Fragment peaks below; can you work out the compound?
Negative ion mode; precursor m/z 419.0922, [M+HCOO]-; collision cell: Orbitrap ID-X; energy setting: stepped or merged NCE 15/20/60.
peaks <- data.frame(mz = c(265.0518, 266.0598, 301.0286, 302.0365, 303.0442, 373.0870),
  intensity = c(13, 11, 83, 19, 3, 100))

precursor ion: C19H17ClFN4O4-
neutral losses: CH2O2 (formic acid from the adduct) to 373.0870
formula: C18H16ClFN4O2
smiles: Nc1cc2c(Nc3ccc(F)c(Cl)c3)ncnc2cc1OC1CCOC1
